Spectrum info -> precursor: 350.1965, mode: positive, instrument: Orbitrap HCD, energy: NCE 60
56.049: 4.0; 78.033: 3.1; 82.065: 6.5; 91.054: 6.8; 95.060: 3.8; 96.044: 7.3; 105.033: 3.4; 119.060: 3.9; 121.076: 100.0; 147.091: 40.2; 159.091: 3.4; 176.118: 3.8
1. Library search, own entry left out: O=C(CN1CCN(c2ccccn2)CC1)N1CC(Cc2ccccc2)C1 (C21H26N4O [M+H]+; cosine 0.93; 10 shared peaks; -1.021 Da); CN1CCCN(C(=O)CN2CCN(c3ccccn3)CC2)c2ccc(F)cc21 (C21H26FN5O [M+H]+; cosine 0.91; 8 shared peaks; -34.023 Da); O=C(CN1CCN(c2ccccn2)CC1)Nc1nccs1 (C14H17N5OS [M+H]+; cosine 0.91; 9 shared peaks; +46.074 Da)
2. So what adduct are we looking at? [M+H]+
3. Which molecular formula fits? C20H23N5O
4. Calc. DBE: 12
5. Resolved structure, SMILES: O=C(CN1CCN(c2ccccn2)CC1)N1N=CCC1c1ccccc1
